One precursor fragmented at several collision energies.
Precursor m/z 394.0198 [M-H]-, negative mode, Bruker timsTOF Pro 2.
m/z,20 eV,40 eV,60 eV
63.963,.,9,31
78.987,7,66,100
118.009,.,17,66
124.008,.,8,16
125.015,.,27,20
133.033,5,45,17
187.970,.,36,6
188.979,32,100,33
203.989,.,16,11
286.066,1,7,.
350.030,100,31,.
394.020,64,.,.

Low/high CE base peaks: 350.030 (C13H17ClNO4S2-) / 78.987 (CH3O2S-).
- Which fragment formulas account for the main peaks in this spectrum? 350.030 C13H17ClNO4S2-; 203.989 C7H7ClNO2S-; 188.979 C7H6ClO2S-; 133.033 C5H9O2S-; 125.015 C7H6Cl-; 78.987 CH3O2S-; 63.963 O2S-
- State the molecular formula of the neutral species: C14H18ClNO6S2
- Top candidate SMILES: Cc1c(Cl)cc(S(=O)(=O)N2CCC(CS(C)(=O)=O)C2)cc1C(=O)O
